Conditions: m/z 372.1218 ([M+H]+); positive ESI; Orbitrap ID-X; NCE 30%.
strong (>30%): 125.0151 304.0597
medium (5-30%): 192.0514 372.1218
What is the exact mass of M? 371.1149
Which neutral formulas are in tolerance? C18H17F4NO3 (+0.2 ppm), C18H18ClN5O2 (-1.0 ppm), C12H18F4N5O2P (+3.0 ppm), C8H18F5N7O2S (-4.7 ppm); 50 CHNOPSFCl formulas within 5 ppm
Write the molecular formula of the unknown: C18H18ClN5O2
Write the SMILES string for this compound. O=c1[nH]c2nc(NCc3ccccc3Cl)ncc2c(=O)n1C1CCCC1
So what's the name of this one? 7-[(2-chlorobenzyl)amino]-3-cyclopentylpyrimido[4,5-d]pyrimidine-2,4(1H,3H)-dione
